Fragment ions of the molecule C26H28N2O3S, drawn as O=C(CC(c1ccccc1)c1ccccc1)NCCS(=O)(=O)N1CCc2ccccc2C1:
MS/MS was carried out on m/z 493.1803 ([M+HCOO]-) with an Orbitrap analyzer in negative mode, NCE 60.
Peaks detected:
mz,intensity,formula
44.9977,999,
63.9619,223,O2S-
64.9697,108,HO2S-
207.0815,41,C15H11O-
224.1079,660,C15H14NO-
